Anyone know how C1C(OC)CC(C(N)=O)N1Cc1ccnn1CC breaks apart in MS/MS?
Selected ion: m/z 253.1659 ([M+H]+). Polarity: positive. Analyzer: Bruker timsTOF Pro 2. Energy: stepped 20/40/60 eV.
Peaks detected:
81.0452 46 C4H5N2+
100.0764 4 C5H10NO+
109.0768 100 C6H9N2+
157.0975 2 C7H13N2O2+
208.1451 10 C11H18N3O+
253.1669 6 C12H21N4O2+
